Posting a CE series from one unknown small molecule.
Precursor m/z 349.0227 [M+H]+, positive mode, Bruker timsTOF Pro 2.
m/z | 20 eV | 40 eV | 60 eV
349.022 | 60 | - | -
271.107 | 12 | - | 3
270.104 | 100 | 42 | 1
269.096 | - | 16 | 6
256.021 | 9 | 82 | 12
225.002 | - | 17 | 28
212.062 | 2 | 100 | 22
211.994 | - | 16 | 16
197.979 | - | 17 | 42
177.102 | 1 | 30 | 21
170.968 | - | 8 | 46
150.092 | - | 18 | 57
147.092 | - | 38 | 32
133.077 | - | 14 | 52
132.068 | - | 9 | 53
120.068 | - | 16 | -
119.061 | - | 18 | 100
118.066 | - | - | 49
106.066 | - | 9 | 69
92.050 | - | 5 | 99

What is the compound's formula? C12H17BrN2O3S. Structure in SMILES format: CCS(=O)(=O)Nc1cc(N2CCOCC2)ccc1Br.
